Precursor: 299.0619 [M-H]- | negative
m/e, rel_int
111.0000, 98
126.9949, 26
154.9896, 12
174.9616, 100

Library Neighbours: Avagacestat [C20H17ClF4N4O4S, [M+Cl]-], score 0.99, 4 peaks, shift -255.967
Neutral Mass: 300.0699
Formula: C13H17ClN2O2S
Fragments: 174.9616 C6H4ClO2S-, 111.0000 C6H4Cl-
Smiles: O=S(=O)(NN=C1CCCCCC1)c1ccc(Cl)cc1
Instrument: Orbitrap ID-X
Collision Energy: NCE 60%
